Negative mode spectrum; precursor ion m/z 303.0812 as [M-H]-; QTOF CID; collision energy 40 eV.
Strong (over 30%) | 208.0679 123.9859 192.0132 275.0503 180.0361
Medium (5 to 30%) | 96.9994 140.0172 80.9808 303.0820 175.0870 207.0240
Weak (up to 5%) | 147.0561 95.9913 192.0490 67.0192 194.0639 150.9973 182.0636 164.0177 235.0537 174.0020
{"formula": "C15H16N2O3S", "name": "N-{5-[(cyclobutylmethyl)carbamoyl]thiophen-2-yl}furan-2-carboxamide", "smiles": "O=C(Nc1ccc(C(=O)NCC2CCC2)s1)c1ccco1"}
